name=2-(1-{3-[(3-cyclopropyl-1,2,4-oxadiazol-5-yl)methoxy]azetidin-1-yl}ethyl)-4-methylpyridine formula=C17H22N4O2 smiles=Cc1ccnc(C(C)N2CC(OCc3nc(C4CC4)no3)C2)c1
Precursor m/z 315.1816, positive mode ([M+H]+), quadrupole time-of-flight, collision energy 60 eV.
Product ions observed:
peak	m/z	Intensity
1	147.092	2
2	120.081	100
3	119.073	4
4	118.065	4
5	106.065	2
6	94.065	6
7	92.050	39
8	91.055	3
9	77.039	4
